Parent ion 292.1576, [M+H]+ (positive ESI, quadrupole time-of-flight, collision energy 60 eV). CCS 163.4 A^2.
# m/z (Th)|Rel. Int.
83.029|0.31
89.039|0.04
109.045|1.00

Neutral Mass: 291.1495
Formula: C14H18FN5O
Fragments: 109.045 C7H6F+; 89.039 C7H5+
Diagnostic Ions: 109.045 = fluorobenzyl
Smiles: OCC1CCN(c2nnnn2Cc2ccccc2F)CC1
Name: (1-{1-[(2-fluorophenyl)methyl]-1H-1,2,3,4-tetrazol-5-yl}piperidin-4-yl)methanol
